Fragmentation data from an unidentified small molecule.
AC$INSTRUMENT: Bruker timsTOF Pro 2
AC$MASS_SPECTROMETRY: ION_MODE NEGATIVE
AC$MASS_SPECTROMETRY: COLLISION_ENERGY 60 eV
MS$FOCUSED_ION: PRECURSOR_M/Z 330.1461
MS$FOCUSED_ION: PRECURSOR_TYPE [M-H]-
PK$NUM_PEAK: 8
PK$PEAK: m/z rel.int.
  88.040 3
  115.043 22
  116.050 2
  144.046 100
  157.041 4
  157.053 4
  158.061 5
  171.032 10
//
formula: C17H21N3O4
smiles: CNC(=O)C1CN(C(=O)Cc2c[nH]c3cccc(OC)c23)CCO1
